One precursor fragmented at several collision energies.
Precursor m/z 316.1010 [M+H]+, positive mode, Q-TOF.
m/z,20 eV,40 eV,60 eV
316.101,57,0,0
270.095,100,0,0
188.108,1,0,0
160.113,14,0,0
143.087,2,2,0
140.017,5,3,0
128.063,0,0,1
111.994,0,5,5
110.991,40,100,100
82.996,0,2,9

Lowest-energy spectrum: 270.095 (C16H16NOS+) on top. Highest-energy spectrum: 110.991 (C5H3OS+) on top.
FRAGMENTS: 270.095 C16H16NOS+; 160.113 C11H14N+; 110.991 C5H3OS+
FORMULA: C17H17NO3S
SMILES: O=C(c1cccs1)N1CCC(C(=O)O)(c2ccccc2)CC1
